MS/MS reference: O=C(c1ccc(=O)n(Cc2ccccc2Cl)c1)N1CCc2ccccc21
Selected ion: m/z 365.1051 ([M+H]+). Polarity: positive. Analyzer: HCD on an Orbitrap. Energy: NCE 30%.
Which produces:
strong (>30%): 125.015
medium (5-30%): 246.031 122.023 244.089 365.104
